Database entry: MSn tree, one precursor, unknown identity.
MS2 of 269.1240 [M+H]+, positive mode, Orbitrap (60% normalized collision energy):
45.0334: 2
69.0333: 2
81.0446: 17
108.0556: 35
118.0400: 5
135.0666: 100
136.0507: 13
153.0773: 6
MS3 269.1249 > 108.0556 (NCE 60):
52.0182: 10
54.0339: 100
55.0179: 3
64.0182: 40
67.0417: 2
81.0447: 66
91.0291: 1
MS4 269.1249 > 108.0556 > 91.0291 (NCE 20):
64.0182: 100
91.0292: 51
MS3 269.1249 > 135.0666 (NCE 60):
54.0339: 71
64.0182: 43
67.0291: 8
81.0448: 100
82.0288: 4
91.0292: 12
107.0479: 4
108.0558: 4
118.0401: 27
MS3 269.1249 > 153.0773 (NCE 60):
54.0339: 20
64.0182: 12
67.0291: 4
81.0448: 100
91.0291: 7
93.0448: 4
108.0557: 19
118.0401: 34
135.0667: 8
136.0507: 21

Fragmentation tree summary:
C11H17N4O4+ -(C6H11NO4)-> C5H6N3+ -(H3N)-> C5H3N2+
C11H17N4O4+ -(C5H10O4)-> C6H7N4+
C11H17N4O4+ -(C5H8O3)-> C6H9N4O+
1. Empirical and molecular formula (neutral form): C11H16N4O4
2. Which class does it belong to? Imidazodiazepines
3. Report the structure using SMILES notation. OCC1OC(n2cnc3c2NC=NCC3O)CC1O
4. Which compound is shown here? pentostatin
5. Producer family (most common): Streptomycetaceae
